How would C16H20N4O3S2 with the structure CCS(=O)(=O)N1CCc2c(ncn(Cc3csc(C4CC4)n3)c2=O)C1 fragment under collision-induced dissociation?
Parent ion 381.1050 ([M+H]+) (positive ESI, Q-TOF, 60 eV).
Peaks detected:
Mass	Int.	annotation
68.049	14.6
70.995	100.0
72.991	5.5
105.057	3.2
111.027	2.8
123.014	3.4	C6H5NS+
137.029	3.2
138.038	83.6	C7H8NS+
140.033	4.0
